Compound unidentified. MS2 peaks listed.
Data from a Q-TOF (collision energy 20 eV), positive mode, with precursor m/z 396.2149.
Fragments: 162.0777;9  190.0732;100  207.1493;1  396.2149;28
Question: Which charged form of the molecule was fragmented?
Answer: [M+H]+
Question: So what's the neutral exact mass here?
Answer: 395.2070
Question: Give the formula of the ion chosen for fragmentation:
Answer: C20H26N7O2+
Question: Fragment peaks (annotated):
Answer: 190.0732 C8H8N5O+, 162.0777 C7H8N5+
Question: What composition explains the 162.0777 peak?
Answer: C7H8N5+
Question: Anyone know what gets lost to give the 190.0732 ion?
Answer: C12H18N2O
Question: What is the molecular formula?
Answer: C20H25N7O2
Question: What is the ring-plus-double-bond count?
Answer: 12
Question: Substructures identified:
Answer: amide; methoxy; aniline nitrogen; benzene ring; pyrrolidine; imidazole; pyrimidine
Question: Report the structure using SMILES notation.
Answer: COc1cccc(N2CCC(CNC(=O)CN(C)c3ncnc4nc[nH]c34)C2)c1
